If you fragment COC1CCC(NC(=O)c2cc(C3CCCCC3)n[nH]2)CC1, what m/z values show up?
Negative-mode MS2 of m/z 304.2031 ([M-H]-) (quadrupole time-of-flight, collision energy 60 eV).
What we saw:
large: 147.093 [C9H11N2-],149.111 [C9H13N2-]. medium: 65.015 [C3HN2-],81.046 [C4H5N2-],93.044,106.063,106.067 [C7H8N-],108.082 [C7H10N-],130.065. small: 67.029 [C3H3N2-].
